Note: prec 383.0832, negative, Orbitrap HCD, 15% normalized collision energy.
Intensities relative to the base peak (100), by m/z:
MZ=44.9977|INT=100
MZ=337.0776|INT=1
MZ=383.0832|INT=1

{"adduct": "[M+HCOO]-", "candidate_formulas": "C11H20Cl2N6S (+0.8 ppm), C16H19ClN2O2S (-1.7 ppm), C8H21Cl2FN6OS (-2.6 ppm); 53 CHNOPSFCl formulas within 5 ppm", "formula": "C16H19ClN2O2S", "groups": "methoxy, urea, benzene ring, thiophene, aryl chloride", "smiles": "COC(C)(CNC(=O)NCc1cccs1)c1cccc(Cl)c1"}
